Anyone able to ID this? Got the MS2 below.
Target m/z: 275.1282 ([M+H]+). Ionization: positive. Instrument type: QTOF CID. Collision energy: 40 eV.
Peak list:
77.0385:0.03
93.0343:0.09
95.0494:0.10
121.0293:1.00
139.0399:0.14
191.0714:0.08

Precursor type [M+H]+; M(neutral) = 275.1282 - 1.0073 = 274.1209 Da.
The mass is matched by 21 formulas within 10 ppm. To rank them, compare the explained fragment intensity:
C9H18N6O2S -1.0 ppm, 100%
C16H18O4 +1.5 ppm, 100%
C10H19N4O3P +5.3 ppm, 100%
C9H15FN6O3 +7.1 ppm, 100%
Tied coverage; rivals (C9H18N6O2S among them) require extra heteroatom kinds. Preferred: C16H18O4, +1.5 ppm, RDBE 8.
Going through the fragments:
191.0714 C11H11O3+, loss of C5H8O
139.0399 C7H7O3+, loss of C9H12O
121.0293 C7H5O2+, loss of C9H14O2
95.0494 C6H7O+, loss of C10H12O3
93.0343 C6H5O+, loss of C10H14O3
Rough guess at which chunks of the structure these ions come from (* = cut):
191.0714 *Oc1ccc(C(=O)OCCC#C)cc1
139.0399 *OC(=O)c1ccc(O*)cc1
95.0494 *Oc1ccc(*)cc1
93.0343 *Oc1ccc(*)cc1
Top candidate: but-3-yn-1-yl 4-(oxan-4-yloxy)benzoate, C16H18O4, SMILES C#CCCOC(=O)c1ccc(OC2CCOCC2)cc1
